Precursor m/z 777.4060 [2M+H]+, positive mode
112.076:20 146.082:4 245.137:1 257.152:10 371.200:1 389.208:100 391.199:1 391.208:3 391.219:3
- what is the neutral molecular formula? C21H28N2O5
- Annotate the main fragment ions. 389.208 C21H29N2O5+; 146.082 C6H12NO3+; 112.076 C6H10NO+
- double_bond_equivalents: 9
- Structure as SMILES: O=C(O)CC1CN(C(=O)C2CCN(C(=O)CCc3ccccc3)CC2)CCO1
- MS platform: Bruker timsTOF Pro 2
- CE: 20/40/60 eV combined
- CCS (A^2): 279.6
